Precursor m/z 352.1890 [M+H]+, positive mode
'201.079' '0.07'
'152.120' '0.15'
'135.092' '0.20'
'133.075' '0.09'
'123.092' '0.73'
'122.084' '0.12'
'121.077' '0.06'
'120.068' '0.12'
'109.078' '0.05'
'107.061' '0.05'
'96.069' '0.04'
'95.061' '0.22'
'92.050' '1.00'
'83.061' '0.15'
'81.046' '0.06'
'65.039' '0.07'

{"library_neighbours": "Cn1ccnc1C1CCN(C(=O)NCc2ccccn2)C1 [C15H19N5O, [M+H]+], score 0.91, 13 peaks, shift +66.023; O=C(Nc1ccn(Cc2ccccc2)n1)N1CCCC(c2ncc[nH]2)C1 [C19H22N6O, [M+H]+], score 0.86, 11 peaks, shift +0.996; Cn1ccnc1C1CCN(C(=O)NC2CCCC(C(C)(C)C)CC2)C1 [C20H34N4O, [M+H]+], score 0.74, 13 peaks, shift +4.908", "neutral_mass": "351.1808", "formula": "C18H21N7O", "fragments": "152.120 C8H14N3+, 135.092 C8H11N2+, 123.092 C7H11N2+, 122.084 C7H10N2+, 120.068 C7H8N2+, 95.061 C5H7N2+, 92.050 C6H6N+, 83.061 C4H7N2+", "groups": "urea, pyridine, pyrrolidine, imidazole, pyrazole", "smiles": "Cn1ccnc1C1CCN(C(=O)Nc2ccn(Cc3ccncc3)n2)C1", "instrument": "Bruker timsTOF Pro 2", "collision_energy": "60 eV", "ccs": "252.4"}
